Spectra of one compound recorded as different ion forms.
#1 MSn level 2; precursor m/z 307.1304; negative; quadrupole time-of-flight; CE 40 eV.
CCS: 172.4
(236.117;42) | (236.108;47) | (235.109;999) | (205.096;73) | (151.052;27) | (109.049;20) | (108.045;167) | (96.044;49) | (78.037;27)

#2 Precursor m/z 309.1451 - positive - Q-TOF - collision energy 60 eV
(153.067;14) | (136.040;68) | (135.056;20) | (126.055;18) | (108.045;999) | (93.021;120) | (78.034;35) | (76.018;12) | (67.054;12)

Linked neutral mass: 308.1377 from 307.1304 as [M-H]-, 308.1378 from 309.1451 as [M+H]+
Question: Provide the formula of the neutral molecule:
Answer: C15H20N2O5
Question: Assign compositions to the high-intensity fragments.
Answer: from the [M+H]+ precursor, 136.040 C7H6NO2+; 108.045 C6H6NO+; 93.021 C5H3NO+; 78.034 C5H4N+
Question: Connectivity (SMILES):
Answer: C1COCCC1N(CCC(=O)O)C(=O)c1cc(OC)ccn1
